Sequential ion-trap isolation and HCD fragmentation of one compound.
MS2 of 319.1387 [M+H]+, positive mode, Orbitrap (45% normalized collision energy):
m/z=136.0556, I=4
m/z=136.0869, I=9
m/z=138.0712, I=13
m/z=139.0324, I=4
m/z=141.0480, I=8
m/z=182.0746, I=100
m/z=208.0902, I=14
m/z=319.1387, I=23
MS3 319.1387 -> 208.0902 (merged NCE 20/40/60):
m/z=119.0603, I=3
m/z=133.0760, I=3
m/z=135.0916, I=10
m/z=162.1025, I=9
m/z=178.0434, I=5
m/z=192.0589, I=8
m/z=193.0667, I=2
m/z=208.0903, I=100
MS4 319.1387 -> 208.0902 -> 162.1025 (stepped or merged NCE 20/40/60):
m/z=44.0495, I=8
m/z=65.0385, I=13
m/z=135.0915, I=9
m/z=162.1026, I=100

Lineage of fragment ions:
C16H20FN4S+ -(C6H6FN)-> C10H14N3S+ -(CH2S)-> C9H12N3+
Q: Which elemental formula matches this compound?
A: C16H19FN4S
Q: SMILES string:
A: CSc1ncc(C)c(N2CCN(c3ccc(F)cc3)CC2)n1
